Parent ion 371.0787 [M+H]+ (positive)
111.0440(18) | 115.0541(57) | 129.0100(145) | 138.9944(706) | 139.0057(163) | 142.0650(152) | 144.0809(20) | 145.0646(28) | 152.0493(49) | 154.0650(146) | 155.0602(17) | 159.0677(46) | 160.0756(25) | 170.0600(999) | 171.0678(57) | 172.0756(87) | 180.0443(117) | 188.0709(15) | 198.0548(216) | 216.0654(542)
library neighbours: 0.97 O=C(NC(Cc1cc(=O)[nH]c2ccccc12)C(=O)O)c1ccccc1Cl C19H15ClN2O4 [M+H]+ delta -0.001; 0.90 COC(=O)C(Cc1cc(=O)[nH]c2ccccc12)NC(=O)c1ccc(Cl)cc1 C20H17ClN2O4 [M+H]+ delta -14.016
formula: C19H15ClN2O4
fragments: 216.0654 C12H10NO3+, 170.0600 C11H8NO+, 138.9944 C7H4ClO+
class: Benzenoids > Benzene and substituted derivatives > Benzoic acids and derivatives
groups: carboxylic acid; amide; benzene ring; pyridine; aryl chloride
name: rebamipide
smiles: c1(Cl)ccc(C(=O)NC(Cc2cc(=O)[nH]c3ccccc23)C(=O)O)cc1
instrument: Orbitrap ID-X
collision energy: NCE 60
